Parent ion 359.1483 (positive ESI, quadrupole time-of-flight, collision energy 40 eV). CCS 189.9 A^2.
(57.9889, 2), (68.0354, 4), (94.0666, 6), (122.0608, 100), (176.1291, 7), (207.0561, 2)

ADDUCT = [M+Na]+
NEUTRAL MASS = 336.1586
CANDIDATE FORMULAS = C19H20N4O2 (+1.3 ppm), C11H24F4N4OS (-4.8 ppm), C12H25N4O5P (+8.4 ppm); 45 CHNOPSFCl formulas within 10 ppm
FORMULA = C19H20N4O2
FRAGMENTS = 122.0608 C7H8NO+; 94.0666 C6H8N+
SMILES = Cc1nnc(C2Cc3ccccc3CN2C(=O)c2ccc(C)n2C)o1
